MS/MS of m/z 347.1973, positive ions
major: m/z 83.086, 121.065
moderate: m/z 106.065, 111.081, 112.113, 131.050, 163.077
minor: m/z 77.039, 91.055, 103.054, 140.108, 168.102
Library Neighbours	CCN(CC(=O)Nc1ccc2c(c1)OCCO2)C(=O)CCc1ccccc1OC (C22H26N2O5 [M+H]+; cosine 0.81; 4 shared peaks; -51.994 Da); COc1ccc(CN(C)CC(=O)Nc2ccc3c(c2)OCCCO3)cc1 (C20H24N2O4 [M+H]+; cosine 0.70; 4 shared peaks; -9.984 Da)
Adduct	[M+H]+
Formula	C19H26N2O4
Fragments	131.050 C9H7O+, 121.065 C8H9O+, 83.086 C6H11+
Diagnostic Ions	91.055 = benzyl/tropylium, 77.039 = phenyl
Smiles	COC(=O)CC(NC(=O)CNC(=O)C1CCCCC1)c1ccccc1
Instrument	Bruker timsTOF Pro 2
Collision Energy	40 eV
Ccs	190.0
